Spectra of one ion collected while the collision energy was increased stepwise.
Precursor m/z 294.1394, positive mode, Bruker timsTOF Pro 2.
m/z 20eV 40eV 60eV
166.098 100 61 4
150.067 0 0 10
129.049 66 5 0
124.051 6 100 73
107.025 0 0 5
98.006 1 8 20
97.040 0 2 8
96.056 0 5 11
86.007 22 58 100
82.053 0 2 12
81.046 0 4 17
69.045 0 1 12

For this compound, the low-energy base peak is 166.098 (C8H12N3O+) and the high-energy base peak is 86.007 (C3H4NS+).
Question: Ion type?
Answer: [M+H]+
Question: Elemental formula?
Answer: C13H19N5OS
Question: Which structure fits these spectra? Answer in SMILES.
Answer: CC(C)c1nn(C)cc1NC(=O)N(C)Cc1nccs1
